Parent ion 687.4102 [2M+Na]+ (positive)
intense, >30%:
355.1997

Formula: C19H28N2O3. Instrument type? Bruker timsTOF Pro 2. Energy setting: 40 eV. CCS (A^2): 273.1.
